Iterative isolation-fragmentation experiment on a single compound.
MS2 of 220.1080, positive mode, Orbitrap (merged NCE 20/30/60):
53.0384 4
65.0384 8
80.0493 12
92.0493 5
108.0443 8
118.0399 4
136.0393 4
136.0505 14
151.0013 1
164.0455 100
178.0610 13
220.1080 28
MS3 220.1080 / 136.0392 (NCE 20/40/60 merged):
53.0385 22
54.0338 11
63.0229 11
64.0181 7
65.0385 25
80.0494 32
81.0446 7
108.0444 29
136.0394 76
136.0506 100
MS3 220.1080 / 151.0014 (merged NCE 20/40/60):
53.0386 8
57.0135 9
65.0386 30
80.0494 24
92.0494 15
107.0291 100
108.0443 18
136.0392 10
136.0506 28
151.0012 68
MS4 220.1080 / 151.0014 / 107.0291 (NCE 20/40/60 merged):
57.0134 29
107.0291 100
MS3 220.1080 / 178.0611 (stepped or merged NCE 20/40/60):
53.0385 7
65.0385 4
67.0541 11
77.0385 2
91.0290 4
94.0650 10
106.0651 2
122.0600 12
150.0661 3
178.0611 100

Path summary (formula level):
C11H14N3O2+, minus C3H6 gives C8H8N3O2+
- Which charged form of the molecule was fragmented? [M+H]+
- Which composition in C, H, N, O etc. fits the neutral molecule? C11H13N3O2
- Identify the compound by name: 1-(butan-2-yl)-1H-pyrazolo[3,4-b]pyridine-5-carboxylic acid
- Proposed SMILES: CCC(C)n1ncc2cc(C(=O)O)cnc21
